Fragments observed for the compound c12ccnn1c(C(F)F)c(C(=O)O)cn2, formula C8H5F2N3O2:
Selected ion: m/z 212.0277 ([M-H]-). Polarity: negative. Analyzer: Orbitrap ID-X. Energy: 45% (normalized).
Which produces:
peak;Ion m/z;rel. int.
1;89.003;100
2;116.014;59
3;133.028;36
4;136.020;39
5;136.031;42
6;137.015;92
7;144.020;37
8;164.026;85
